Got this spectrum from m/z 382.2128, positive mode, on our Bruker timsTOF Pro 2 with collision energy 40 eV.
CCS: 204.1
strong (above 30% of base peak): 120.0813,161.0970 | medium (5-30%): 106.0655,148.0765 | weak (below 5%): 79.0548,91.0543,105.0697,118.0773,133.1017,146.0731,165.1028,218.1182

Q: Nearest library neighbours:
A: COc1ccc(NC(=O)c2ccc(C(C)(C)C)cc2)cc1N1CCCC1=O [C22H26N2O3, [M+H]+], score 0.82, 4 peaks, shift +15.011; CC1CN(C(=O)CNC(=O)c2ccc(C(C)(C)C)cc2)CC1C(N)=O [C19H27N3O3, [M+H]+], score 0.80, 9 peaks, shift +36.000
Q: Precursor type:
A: [M+H]+
Q: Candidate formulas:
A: C22H27N3O3 (+0.7 ppm), C12H25F2N9O3 (+1.8 ppm), C22H30ClF2N (+5.4 ppm); 50 CHNOPSFCl formulas within 10 ppm
Q: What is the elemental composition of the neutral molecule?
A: C22H27N3O3
Q: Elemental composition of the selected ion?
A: C22H28N3O3+
Q: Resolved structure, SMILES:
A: CNC(=O)C(NC(=O)CNC(=O)c1ccc(C(C)(C)C)cc1)c1ccccc1
